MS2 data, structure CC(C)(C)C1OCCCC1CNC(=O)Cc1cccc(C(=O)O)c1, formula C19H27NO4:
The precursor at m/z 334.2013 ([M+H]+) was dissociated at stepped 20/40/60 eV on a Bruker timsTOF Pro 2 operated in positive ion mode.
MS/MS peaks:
[81.0705, 20],[95.0863, 12],[99.0812, 20],[135.0451, 57],[137.1335, 11],[154.1598, 7],[155.1440, 100],[162.0558, 74],[180.0665, 61],[192.0665, 15],[316.1910, 14],[334.2017, 91]
